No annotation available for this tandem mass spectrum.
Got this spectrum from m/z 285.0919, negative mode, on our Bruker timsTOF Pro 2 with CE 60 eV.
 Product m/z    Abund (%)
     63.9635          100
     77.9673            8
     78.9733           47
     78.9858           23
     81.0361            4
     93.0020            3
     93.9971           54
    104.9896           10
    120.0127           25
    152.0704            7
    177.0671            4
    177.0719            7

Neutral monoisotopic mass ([M-H]-): 285.0919 + 1.0073 = 286.0992 Da
Against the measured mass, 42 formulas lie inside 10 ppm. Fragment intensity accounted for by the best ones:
C12H18N2O4S +1.6 ppm, 100%
C9H19FN2O5S -2.4 ppm, 96%
C7H19ClN6O2S +4.6 ppm, 100%
Candidate C12H18N2O4S preferred (+1.6 ppm, RDBE 5); candidates such as C7H19ClN6O2S achieve the same coverage only with more heteroatom kinds.
Formulas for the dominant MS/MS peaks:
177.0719 C6H13N2O2S-, loss of C6H4O2
152.0704 C8H10NO2-, loss of C4H7NO2S
120.0127 C3H6NO2S-, loss of C9H11NO2
104.9896 C2H3NO2S-, loss of C10H14NO2
93.9971 CH4NO2S-, loss of C11H13NO2
78.9858 CH3O2S-, loss of C11H14N2O2
78.9733 HNO2S-, loss of C12H16NO2
77.9673 NO2S-, loss of C12H17NO2
63.9635 O2S-, loss of C12H17N2O2
Which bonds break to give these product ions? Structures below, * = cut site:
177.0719 *N1CCC(NS(C)(=O)=O)CC1
104.9896 *C(*)NS(C)(=O)=O
93.9971 *NS(C)(=O)=O
78.9858 *S(C)(=O)=O
These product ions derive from Cc1occc1C(=O)N1CCC(NS(C)(=O)=O)CC1, molecular formula C12H18N2O4S.
